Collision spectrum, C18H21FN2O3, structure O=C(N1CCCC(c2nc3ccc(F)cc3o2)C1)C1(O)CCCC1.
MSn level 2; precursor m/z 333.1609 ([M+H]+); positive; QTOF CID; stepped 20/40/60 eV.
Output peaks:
strong (>30%): 95.049 192.082 204.082 221.109 315.151 333.162
medium (5-30%): 150.035
